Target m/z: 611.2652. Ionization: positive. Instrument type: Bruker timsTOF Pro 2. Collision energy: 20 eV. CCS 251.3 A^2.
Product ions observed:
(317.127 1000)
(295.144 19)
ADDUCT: [2M+Na]+
FORMULA: C18H18N2O2
PRECURSOR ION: C36H36N4NaO4+
FRAGMENTS: 317.127 C18H18N2NaO2+
